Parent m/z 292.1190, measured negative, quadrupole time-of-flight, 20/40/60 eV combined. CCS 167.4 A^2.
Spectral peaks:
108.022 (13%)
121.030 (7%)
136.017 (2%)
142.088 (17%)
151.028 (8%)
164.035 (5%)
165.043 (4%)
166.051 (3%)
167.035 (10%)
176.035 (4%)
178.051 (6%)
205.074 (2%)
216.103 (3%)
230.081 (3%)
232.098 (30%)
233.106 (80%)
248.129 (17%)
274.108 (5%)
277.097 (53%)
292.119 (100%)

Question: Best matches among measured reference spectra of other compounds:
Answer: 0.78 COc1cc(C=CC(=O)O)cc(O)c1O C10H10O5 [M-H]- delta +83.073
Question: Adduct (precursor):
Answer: [M-H]-
Question: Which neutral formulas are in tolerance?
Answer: C15H19NO5 (-0.2 ppm), C11H15F4N5 (-0.3 ppm), C10H20ClN5O3 (+2.8 ppm), C8H17ClFN9 (-5.7 ppm), C11H20F5NS (+8.9 ppm); 23 CHNOPSFCl formulas within 10 ppm
Question: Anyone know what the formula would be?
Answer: C15H19NO5
Question: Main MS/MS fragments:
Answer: 277.097 C14H15NO5-; 233.106 C13H15NO3-; 232.098 C13H14NO3-
Question: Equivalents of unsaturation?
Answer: 7
Question: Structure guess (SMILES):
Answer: COc1ccc(O)c(C(=O)N2CCC(CC(=O)O)CC2)c1
